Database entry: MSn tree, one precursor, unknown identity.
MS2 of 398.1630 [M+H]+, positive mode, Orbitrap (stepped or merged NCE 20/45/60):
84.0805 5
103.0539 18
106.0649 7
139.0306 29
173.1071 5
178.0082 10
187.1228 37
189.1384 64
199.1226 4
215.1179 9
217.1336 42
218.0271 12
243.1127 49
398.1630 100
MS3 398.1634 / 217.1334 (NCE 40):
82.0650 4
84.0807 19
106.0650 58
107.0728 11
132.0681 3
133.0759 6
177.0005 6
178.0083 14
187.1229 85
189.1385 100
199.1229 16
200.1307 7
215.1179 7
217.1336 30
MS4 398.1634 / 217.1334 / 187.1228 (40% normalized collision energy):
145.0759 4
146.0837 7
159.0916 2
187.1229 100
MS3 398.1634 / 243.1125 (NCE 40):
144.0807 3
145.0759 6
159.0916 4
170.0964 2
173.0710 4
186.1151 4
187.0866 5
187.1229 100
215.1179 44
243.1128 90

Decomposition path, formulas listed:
C22H25ClN3O2+, minus C9H8ClNO gives C13H17N2O+, minus CH2O gives C12H15N2+
C22H25ClN3O2+, minus C8H10ClN gives C14H15N2O2+
- So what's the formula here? C22H24ClN3O2
- Propose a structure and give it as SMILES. CN1C(=O)C2CCCCN2c2ccc(C(=O)NCCc3ccc(Cl)cc3)cc21
- So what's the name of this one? N-[2-(4-CHLOROPHENYL)ETHYL]-5-METHYL-6-OXO-5H,6H,6AH,7H,8H,9H,10H-PYRIDO[1,2-A]QUINOXALINE-3-CARBOXAMIDE
